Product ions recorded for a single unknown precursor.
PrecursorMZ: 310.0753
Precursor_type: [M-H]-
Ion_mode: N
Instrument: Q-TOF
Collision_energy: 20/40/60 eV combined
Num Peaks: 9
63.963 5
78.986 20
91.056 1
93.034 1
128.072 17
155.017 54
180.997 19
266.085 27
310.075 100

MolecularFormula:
C14H17NO5S
Any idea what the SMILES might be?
CC1(C(=O)O)CCN(C(=O)c2ccccc2S(C)(=O)=O)C1
